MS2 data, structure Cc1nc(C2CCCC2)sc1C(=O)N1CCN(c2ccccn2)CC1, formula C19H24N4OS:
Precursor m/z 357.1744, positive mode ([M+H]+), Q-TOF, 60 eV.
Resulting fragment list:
ABUNDANT: m/z 166.0690, 98.0065
LESS ABUNDANT: m/z 194.0643, 70.9954, 122.0969
LOW ABUNDANCE: m/z 81.0704, 126.0012
